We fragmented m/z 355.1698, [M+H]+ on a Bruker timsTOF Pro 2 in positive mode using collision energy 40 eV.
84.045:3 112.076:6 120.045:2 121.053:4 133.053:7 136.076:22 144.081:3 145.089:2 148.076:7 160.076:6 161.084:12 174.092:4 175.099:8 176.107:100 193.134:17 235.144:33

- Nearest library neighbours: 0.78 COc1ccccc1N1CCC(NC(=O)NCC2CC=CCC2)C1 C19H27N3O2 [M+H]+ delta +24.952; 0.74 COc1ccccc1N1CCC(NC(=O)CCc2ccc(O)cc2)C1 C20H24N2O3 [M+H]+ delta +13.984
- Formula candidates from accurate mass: C17H26N2O4S (+3.4 ppm), C15H29ClFN2O2P (-3.9 ppm), C10H21ClF2N10 (+5.1 ppm); 60 CHNOPSFCl formulas within 10 ppm
- Proposed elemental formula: C17H26N2O4S
- Structural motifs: amide; sulfone; methoxy; aniline nitrogen; benzene ring; pyrrolidine
- Resolved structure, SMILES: COc1ccccc1N1CCC(NC(=O)CS(=O)(=O)C(C)(C)C)C1
- Name: N-[1-(2-methoxyphenyl)pyrrolidin-3-yl]-2-(2-methylpropane-2-sulfonyl)acetamide
